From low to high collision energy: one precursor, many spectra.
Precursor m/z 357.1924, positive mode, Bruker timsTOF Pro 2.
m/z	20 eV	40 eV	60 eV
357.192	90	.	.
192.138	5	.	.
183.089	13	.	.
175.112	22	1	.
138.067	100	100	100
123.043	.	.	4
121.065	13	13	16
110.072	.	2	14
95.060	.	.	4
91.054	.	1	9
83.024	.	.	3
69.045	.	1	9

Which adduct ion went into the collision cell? [M+H]+. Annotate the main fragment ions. 183.089 C7H11N4O2+; 175.112 C12H15O+; 138.067 C6H8N3O+; 121.065 C8H9O+; 110.072 C5H8N3+. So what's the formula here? C19H24N4O3. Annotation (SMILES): COc1cccc(CC(NC(=O)C(=O)Nc2cc(C)nn2C)C2CC2)c1.
